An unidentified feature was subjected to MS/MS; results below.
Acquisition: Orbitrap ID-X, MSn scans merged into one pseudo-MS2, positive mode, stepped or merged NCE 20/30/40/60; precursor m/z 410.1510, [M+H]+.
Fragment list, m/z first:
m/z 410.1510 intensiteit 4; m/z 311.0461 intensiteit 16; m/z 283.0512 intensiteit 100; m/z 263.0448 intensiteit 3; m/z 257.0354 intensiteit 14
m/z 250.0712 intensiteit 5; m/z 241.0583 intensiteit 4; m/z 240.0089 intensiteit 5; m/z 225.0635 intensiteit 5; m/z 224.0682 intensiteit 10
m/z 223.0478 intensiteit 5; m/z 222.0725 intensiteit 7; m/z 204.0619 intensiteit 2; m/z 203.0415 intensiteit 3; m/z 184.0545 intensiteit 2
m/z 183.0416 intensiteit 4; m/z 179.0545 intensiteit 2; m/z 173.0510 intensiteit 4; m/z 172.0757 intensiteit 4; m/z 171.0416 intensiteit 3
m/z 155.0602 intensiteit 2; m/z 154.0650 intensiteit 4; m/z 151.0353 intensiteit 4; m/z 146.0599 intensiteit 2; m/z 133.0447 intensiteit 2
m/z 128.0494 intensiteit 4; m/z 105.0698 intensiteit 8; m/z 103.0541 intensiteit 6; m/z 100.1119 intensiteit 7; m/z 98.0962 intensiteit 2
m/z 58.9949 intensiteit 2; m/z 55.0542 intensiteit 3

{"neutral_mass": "409.1436", "precursor_ion": "C20H23F3N3OS+", "fragments": "311.0461 C14H10F3N2OS+, 283.0512 C13H10F3N2S+, 257.0354 C11H8F3N2S+", "formula": "C20H22F3N3OS", "rdbe": "10", "groups": "amide; thioether; benzene ring; piperidine; pyrimidine; trifluoromethyl", "smiles": "C1C(C)CCCN1C(=O)C(C)Sc1nc(-c2ccccc2)cc(C(F)(F)F)n1"}
